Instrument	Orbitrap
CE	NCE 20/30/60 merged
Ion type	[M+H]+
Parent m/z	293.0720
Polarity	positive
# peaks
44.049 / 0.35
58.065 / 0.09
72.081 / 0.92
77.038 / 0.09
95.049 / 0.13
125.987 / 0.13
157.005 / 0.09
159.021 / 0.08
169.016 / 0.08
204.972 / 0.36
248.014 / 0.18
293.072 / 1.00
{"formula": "C11H17ClN2O3S", "smiles": "CCNCCNS(=O)(=O)c1ccc(OC)c(Cl)c1"}
